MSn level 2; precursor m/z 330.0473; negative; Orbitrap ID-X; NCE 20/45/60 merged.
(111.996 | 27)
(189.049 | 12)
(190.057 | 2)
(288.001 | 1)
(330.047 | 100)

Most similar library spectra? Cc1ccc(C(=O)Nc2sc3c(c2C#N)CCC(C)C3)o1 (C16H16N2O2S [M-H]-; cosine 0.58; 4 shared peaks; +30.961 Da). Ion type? [M-H]-. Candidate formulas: C16H14ClN3OS (-0.1 ppm), C12H17Cl2F2NO3 (-2.4 ppm), C19H7F2N3O (-3.4 ppm); 37 CHNOPSFCl formulas within 5 ppm. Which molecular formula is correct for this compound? C16H14ClN3OS. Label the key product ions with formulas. 189.049 C10H9N2S-; 111.996 C5H3ClN-. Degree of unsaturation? 11. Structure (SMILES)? CC1CCc2c(sc(NC(=O)c3cccnc3Cl)c2C#N)C1.
